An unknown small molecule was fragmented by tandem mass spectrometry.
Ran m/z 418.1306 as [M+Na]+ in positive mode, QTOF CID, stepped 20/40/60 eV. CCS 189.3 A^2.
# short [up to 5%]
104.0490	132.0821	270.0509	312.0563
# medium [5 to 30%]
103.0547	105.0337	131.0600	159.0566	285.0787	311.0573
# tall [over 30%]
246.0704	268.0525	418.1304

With [M+Na]+ as the ion type, we get M = 418.1306 - 22.9892 = 395.1414.
formula_candidates=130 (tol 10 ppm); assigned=C20H21N5O2S; error=-0.5 ppm; rdbe=13
My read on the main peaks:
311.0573 C13H12N4NaO2S+, loss of C7H9N
285.0787 C12H14N4NaOS+, loss of C8H7NO
268.0525 C12H11N3NaOS+, loss of C8H10N2O
246.0704 C12H12N3OS+, loss of C8H9N2NaO
131.0600 C8H7N2+, loss of C12H14N3NaO2S
Give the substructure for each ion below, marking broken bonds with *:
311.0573 *C(=O)NC(=O)CSc1nnc(-c2ccccc2)n1CC
285.0787 *NC(=O)CSc1nnc(-c2ccccc2)n1CC
268.0525 *C(=O)CSc1nnc(-c2ccccc2)n1CC
246.0704 *C(=O)CSc1nnc(-c2ccccc2)n1CC
Structure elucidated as CCn1c(SCC(=O)NC(=O)NCc2ccccc2)nnc1-c1ccccc1; its formula is C20H21N5O2S.
